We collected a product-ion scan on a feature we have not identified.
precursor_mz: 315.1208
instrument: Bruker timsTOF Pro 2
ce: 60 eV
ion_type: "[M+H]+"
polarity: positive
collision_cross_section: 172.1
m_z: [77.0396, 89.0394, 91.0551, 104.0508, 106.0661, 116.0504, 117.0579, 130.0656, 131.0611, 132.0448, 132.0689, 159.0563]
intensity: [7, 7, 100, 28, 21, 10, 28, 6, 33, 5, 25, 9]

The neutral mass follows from [M+H]+ as 315.1208 - 1.0073 = 314.1135 Da.
Accurate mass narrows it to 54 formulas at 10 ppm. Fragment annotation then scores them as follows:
C11H15FN6O4 -1.1 ppm, 100%
C14H14N6O3 +2.5 ppm, 100%
C12H19N4O4P -2.8 ppm, 100%
C9H15ClN10O +5.2 ppm, 100%
Equal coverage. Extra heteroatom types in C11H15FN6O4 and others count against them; C14H14N6O3 stands (+2.5 ppm, RDBE 11).
Proposed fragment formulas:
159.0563 C9H7N2O+, loss of C5H8N4O2
132.0689 C8H8N2+, loss of C6H7N4O3
131.0611 C8H7N2+, loss of C6H8N4O3
91.0551 C7H7+, loss of C7H8N6O3; benzyl/tropylium
89.0394 C7H5+, loss of C7H10N6O3
77.0396 C6H5+, loss of C8H10N6O3; phenyl
The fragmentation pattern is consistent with COC(=O)Cc1nnn(Cc2nc(Cc3ccccc3)no2)n1, formula C14H14N6O3.
